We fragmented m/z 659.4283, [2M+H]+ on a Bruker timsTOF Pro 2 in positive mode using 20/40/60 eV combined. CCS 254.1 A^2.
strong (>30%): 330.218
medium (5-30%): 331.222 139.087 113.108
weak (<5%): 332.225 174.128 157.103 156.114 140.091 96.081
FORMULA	C19H27N3O2
PRECURSOR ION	C38H55N6O4+
FRAGMENTS	330.218 C19H28N3O2+, 139.087 C7H11N2O+, 113.108 C6H13N2+
SMILES	CCC1(CNC(=O)N2CC3CCC2CN3)OCCc2ccccc21
